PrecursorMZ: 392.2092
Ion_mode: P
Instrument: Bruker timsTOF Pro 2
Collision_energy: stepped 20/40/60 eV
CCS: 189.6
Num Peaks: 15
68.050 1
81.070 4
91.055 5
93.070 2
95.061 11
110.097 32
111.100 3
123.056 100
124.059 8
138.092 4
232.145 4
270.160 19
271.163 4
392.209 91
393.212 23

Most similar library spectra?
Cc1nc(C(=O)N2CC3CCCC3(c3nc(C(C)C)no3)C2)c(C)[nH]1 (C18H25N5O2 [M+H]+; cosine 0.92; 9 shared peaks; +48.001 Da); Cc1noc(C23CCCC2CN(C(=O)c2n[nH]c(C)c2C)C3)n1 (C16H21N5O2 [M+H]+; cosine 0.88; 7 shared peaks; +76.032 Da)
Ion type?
[M+H]+
Monoisotopic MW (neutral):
391.2008
Formulas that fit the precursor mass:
C22H25N5O2 (+2.8 ppm), C18H30FNO7 (+3.3 ppm), C15H30N5O5P (+8.9 ppm), C13H32F2N5O2PS (+9.4 ppm); 63 CHNOPSFCl formulas within 10 ppm
Elemental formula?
C22H25N5O2
Give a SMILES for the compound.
CCc1nc(C(=O)N2CC3CCCC3(c3nc(Cc4ccccc4)no3)C2)c[nH]1
Record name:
5-[(3aS,6aS)-2-(2-ethyl-1H-imidazole-4-carbonyl)-octahydrocyclopenta[c]pyrrol-3a-yl]-3-benzyl-1,2,4-oxadiazole
